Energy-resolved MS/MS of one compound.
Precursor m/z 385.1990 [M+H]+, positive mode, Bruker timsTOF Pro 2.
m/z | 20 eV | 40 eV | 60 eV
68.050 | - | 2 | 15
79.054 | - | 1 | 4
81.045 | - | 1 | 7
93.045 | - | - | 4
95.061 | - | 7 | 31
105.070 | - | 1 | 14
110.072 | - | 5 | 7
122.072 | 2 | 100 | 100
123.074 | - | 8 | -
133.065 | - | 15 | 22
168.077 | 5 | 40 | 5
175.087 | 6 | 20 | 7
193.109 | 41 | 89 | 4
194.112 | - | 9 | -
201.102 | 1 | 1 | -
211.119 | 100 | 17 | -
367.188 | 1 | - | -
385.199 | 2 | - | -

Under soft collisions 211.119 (C9H15N4O2+) leads; under hard collisions 122.072 (C6H8N3+) leads.
{"formula": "C19H24N6O3", "smiles": "Cc1ccc(-c2nnc(C(C)Nc3cnn(CC(=O)NCCO)c3)o2)cc1C"}
